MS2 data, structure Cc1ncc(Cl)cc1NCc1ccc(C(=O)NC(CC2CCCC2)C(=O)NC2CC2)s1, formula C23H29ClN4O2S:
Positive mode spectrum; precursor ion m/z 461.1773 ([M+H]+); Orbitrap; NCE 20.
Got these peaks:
intense | 404.1193, 376.1242
moderate | 265.0191, 319.1471
faint | 151.0747, 461.1776
